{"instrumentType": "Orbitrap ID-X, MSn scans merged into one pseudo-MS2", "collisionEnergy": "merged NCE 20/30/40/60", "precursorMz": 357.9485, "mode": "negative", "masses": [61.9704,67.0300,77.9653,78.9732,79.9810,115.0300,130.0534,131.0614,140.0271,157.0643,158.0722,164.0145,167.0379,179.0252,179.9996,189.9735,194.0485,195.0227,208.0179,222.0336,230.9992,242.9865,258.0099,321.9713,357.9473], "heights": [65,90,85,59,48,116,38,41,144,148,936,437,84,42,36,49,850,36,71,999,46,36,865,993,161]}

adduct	[M-H]-
neutral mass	358.9568
formula	C9H11Cl2N3O4S2
neutral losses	ClH (hydrogen chloride) to 321.9713
class	Benzothiadiazines
groups	aniline nitrogen, sulfonamide, benzene ring, aryl chloride
smiles	CN1C(CCl)Nc2cc(Cl)c(S(N)(=O)=O)cc2S1(=O)=O
name	methyclothiazide
